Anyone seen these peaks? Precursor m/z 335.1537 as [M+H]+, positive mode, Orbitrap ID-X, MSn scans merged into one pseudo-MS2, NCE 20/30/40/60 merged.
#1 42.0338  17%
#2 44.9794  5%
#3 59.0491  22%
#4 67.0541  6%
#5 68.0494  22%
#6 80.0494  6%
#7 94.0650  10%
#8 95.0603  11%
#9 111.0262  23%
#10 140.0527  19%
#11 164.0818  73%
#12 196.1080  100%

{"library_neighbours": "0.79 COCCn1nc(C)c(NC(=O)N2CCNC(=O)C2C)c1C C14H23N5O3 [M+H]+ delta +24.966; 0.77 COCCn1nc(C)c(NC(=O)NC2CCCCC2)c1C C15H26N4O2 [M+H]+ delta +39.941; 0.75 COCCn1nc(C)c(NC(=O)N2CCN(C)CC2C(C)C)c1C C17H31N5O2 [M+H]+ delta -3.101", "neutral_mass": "334.1463", "formula": "C16H22N4O2S", "fragments": "196.1080 C9H14N3O2+; 164.0818 C8H10N3O+; 111.0262 C6H7S+", "smiles": "COCCn1nc(C)c(NC(=O)N2CCc3sccc3C2)c1C"}
